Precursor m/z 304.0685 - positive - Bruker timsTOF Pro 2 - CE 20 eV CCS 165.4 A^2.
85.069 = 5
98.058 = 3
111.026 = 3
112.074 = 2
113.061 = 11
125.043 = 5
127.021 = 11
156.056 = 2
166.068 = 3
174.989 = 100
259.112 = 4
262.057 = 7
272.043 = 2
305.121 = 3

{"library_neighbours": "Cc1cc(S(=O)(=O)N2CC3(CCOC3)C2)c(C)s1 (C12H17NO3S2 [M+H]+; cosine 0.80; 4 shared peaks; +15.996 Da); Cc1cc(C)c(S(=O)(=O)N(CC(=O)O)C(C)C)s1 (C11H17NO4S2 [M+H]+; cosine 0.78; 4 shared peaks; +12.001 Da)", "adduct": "[M+H-H2O]+", "neutral_mass": "321.0705", "formula": "C12H19NO5S2", "fragments": "262.057 C10H16NO3S2+; 174.989 C6H7O2S2+; 113.061 C6H9O2+", "smiles": "COCC(C)(CC(=O)O)NS(=O)(=O)c1sc(C)cc1C"}
